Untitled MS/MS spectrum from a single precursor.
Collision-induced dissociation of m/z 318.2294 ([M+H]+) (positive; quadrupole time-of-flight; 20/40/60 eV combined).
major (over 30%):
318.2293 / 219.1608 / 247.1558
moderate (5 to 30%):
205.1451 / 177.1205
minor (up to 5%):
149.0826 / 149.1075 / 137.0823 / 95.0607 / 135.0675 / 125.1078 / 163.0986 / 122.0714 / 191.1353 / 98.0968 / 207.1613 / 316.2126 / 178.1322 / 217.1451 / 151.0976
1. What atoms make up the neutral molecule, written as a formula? C17H27N5O
2. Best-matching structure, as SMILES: CC1CCCN(c2cc(N(C)CC(=O)N3CCCC3)ncn2)C1
